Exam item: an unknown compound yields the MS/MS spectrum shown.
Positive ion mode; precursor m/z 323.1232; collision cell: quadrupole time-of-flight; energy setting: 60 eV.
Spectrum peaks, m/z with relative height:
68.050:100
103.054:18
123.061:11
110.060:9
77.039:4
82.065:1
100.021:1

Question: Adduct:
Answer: [M+H]+
Question: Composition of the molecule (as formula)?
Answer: C16H19FN2O2S
Question: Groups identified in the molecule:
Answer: amide; thioether; benzene ring; aryl fluoride
Question: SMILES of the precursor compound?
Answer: Cc1noc(C)c1CSCC(=O)NCCc1ccc(F)cc1
Question: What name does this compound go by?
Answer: 2-{[(3,5-dimethyl-1,2-oxazol-4-yl)methyl]sulfanyl}-N-[2-(4-fluorophenyl)ethyl]acetamide
